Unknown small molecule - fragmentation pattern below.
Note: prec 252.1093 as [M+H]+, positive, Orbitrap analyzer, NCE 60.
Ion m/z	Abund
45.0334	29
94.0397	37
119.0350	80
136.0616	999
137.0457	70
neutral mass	251.1018
precursor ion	C10H14N5O3+
fragments	136.0616 C5H6N5+; 119.0350 C5H3N4+
diagnostic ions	136.0616 = protonated adenine
formula	C10H13N5O3
rdbe	7
class	Purine 2-deoxyribonucleosides
np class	Carbohydrates / Nucleosides
groups	alcohol, aniline nitrogen, imidazole, pyrimidine
name	2'-deoxyadenosine
smiles	c1nc(N)c2ncn(C3CC(O)C(CO)O3)c2n1
